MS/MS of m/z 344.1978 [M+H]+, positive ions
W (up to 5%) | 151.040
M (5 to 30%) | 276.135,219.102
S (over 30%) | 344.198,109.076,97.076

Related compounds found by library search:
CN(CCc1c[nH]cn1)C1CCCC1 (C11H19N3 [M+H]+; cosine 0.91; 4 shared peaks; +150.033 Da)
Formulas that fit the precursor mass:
C19H25N3O3 (+2.7 ppm), C17H22FN7 (-4.5 ppm), C16H29N3O3S (-7.1 ppm); 40 CHNOPSFCl formulas within 10 ppm
Formula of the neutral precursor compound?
C19H25N3O3
Assign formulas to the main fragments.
276.135 C14H18N3O3+, 219.102 C13H15O3+, 109.076 C6H9N2+, 97.076 C5H9N2+
Proposed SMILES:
COc1ccc(C(=O)NCc2cnn(C)c2C)cc1OC1CCCC1
Which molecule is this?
3-(cyclopentyloxy)-N-[(1,5-dimethyl-1H-pyrazol-4-yl)methyl]-4-methoxybenzamide
Which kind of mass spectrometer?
Bruker timsTOF Pro 2
Collision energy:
20 eV
Collision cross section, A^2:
198.7
